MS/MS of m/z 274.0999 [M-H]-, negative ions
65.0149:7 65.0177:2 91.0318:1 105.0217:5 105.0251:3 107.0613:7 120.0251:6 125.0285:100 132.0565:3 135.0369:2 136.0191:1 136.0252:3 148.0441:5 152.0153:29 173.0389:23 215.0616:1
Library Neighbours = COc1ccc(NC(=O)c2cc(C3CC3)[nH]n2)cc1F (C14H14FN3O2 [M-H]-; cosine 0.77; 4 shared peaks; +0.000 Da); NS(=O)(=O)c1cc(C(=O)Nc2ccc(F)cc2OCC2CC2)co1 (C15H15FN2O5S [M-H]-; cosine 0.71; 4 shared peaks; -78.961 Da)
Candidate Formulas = C14H14FN3O2 (+0.6 ppm), C9H17F4N3S (-2.7 ppm), C9H15ClFN7 (+3.7 ppm), C12H19FNO3P (-5.4 ppm), C8H19ClFN3O4 (+8.6 ppm); 24 CHNOPSFCl formulas within 10 ppm
Formula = C14H14FN3O2
Rdbe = 9
Smiles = COc1cc(F)ccc1NC(=O)c1cc(C2CC2)[nH]n1
Instrument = Bruker timsTOF Pro 2
Collision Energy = 60 eV
Ccs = 166.5
